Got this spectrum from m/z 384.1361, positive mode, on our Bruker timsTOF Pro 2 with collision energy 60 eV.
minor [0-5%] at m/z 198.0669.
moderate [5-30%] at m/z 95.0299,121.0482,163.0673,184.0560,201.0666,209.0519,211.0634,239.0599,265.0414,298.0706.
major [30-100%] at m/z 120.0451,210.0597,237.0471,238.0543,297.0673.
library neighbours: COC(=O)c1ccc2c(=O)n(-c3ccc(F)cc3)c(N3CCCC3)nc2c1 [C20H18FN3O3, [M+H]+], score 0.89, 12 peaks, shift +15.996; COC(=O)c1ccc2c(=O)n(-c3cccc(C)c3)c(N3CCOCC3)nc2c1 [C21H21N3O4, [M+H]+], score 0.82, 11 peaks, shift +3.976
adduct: [M+H]+
formula: C20H18FN3O4
fragments: 297.0673 C16H10FN2O3+, 237.0471 C14H6FN2O+, 210.0597 C13H7FN2+, 209.0519 C13H6FN2+, 95.0299 C6H4F+
neutral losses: C4H9NO (morpholine) to 297.0673
rdbe: 13
smiles: COC(=O)c1ccc2c(=O)n(-c3cccc(F)c3)c(N3CCOCC3)nc2c1
